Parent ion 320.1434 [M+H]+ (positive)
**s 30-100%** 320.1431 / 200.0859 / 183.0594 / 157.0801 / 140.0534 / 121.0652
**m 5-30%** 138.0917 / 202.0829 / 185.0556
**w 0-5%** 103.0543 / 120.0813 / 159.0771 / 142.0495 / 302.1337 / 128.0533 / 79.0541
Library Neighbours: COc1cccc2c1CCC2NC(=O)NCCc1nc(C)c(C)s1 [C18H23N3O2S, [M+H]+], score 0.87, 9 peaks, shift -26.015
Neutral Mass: 319.1354
Candidate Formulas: C8H23ClFN7OS (+1.2 ppm), C16H21N3O2S (+2.1 ppm), C8H17F4N7O2 (-5.8 ppm), C13H17N7O3 (-9.9 ppm); 43 CHNOPSFCl formulas within 10 ppm
Formula: C16H21N3O2S
Fragments: 200.0859 C8H14N3OS+; 183.0594 C8H11N2OS+; 157.0801 C7H13N2S+
Smiles: c1(C)nc(C)c(CCNC(=O)NC(CO)c2ccccc2)s1
Instrument: Bruker timsTOF Pro 2
Collision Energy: 20 eV
Ccs: 166.0
